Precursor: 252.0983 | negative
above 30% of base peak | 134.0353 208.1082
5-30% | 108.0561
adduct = [M-H]-
formula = C11H15N3O4
fragments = 208.1082 C10H14N3O2-, 134.0353 C6H4N3O-, 108.0561 C5H6N3-
neutral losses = CO2 (carbon dioxide) to 208.1082
groups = carboxylic acid, carbamate, pyrimidine
smiles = c1nc(NC(=O)OC(C)(C)C)nc(C)c1C(=O)O
instrument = Orbitrap ID-X
collision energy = NCE 30%
